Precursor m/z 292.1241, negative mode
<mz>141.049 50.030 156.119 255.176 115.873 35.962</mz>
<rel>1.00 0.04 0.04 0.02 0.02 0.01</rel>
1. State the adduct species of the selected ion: [M-H]-
2. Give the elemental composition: C13H19N5OS
3. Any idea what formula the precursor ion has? C13H18N5OS-
4. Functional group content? urea, pyrazole, thiazole
5. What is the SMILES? Cc1cc(CNC(=O)Nc2ncc(C(C)C)s2)n(C)n1
6. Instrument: Bruker timsTOF Pro 2
7. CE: stepped 20/40/60 eV
8. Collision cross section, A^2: 200.0
